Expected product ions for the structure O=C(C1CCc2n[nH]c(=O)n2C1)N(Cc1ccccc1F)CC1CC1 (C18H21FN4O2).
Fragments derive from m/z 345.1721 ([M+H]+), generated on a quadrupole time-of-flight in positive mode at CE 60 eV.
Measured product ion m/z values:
83.029 (12), 109.046 (100), 138.068 (5)
CCS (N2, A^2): 181.5
